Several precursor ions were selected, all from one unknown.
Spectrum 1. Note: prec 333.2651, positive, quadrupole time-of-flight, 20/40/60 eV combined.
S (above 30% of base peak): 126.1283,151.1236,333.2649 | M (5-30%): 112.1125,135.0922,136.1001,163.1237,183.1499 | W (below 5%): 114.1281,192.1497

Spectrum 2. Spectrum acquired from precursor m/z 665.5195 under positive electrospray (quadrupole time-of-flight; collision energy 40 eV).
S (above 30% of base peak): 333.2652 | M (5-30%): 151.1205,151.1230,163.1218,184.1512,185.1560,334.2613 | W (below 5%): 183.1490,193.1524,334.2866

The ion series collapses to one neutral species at 332.2578 from 333.2651 as [M+H]+, 332.2561 from 665.5195 as [2M+H]+.
formula	C19H32N4O
fragments	from the [2M+H]+ precursor, 333.2652 C19H33N4O+, 163.1218 C10H15N2+, 151.1230 C9H15N2+
smiles	CC1CC(C)CN(C(=O)CN2CCc3c(nc(C(C)C)n3C)C2)C1
